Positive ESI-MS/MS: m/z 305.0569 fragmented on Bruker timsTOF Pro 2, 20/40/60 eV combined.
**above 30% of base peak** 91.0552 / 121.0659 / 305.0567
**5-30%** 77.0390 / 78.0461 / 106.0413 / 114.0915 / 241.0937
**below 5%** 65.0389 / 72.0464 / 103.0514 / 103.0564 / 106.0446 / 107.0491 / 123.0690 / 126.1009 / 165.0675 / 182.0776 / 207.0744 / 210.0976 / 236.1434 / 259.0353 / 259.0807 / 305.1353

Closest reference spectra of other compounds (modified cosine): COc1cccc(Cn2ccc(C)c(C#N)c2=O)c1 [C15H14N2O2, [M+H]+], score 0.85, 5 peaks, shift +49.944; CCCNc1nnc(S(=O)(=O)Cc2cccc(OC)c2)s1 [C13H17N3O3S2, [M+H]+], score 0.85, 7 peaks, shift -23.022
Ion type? [M+Na]+
Neutral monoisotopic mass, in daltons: 282.0674
Formula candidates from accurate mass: C12H14N2O4S (+0.9 ppm), C10H16FO6P (+2.9 ppm), C10H11FN6OS (-7.9 ppm); 45 CHNOPSFCl formulas within 10 ppm
Assigned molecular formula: C12H14N2O4S
Hallmark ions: 91.0552 = benzyl/tropylium, 77.0390 = phenyl
Annotated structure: COc1cccc(CS(=O)(=O)Nc2cc(C)on2)c1
